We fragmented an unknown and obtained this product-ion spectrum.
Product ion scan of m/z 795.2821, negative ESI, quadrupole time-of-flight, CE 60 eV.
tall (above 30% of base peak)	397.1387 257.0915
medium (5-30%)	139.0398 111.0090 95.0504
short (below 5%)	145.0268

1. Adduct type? [2M-H]-
2. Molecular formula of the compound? C19H21F3N2O4
3. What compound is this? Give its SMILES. O=C(CC1(C(=O)O)CCC1)N1CCN(C(=O)c2cccc(C(F)(F)F)c2)CC1
